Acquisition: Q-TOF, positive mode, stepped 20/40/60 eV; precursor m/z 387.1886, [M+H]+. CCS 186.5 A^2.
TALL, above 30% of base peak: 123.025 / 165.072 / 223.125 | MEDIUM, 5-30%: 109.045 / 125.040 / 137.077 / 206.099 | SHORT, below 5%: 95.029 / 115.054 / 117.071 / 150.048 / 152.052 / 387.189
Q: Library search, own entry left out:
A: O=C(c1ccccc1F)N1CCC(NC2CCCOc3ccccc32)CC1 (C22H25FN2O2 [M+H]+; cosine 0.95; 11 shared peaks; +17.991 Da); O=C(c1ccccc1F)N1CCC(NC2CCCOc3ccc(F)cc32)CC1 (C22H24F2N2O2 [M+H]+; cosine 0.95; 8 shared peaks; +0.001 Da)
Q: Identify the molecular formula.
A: C22H24F2N2O2
Q: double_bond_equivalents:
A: 11
Q: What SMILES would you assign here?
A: O=C(c1ccccc1F)N1CCC(NC2CCCOc3cc(F)ccc32)CC1
